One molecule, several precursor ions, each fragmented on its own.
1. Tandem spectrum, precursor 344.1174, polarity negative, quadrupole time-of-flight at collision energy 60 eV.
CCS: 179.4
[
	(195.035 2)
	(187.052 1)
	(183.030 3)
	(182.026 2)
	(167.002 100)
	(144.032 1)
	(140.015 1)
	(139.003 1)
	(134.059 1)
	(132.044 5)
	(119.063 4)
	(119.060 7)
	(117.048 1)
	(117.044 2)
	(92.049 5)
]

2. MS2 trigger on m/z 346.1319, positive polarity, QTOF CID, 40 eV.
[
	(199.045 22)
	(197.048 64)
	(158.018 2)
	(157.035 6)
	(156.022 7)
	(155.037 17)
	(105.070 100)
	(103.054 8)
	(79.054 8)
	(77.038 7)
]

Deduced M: 345.1247 from 344.1174 as [M-H]-; 345.1246 from 346.1319 as [M+H]+.
FORMULA	C18H20ClN3O2
FRAGMENTS	from the [M-H]- precursor, 167.002 C7H4ClN2O-; 132.044 C8H6NO-; 119.060 C7H7N2-; 92.049 C6H6N-
SMILES	CC(=O)Nc1ccc(NCC(=O)NC(C)c2ccccc2)c(Cl)c1
